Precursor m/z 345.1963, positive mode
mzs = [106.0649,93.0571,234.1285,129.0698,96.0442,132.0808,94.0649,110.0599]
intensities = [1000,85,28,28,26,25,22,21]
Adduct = [M+H]+
Neutral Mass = 344.1889
Formula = C23H24N2O
Smiles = c1ccc(CCC(C)(CCc2ccccn2)C(=O)c2ccccc2)nc1
Instrument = Orbitrap ID-X
Collision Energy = NCE 60%
